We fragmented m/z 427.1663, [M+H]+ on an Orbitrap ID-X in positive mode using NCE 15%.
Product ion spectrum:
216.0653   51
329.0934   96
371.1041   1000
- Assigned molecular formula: C23H23FN2O5
- What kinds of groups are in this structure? ester, amide, methoxy, benzene ring, indole, aryl fluoride
- Title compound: CBP/p300-IN-1
- Write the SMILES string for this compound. COc1ccc2c(c1)c(C(=O)Nc1cc(C(=O)OC(C)(C)C)ccc1F)cn2C(C)=O
